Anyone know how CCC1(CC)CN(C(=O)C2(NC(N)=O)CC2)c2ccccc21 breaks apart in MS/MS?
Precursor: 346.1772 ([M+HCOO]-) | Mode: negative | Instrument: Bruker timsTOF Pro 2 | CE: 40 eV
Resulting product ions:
major, above 30% of base peak: 125.035 [C5H5N2O2-],174.128 [C12H16N-]. moderate, 5-30%: 134.098,172.114 [C12H14N-],235.131. minor, below 5%: 81.045 [C4H5N2-].
CCS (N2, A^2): 180.1
